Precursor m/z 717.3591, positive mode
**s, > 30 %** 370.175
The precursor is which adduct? [2M+Na]+. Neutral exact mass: 347.1845. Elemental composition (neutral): C18H25N3O4. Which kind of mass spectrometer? Bruker timsTOF Pro 2. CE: 40 eV. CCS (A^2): 270.6.
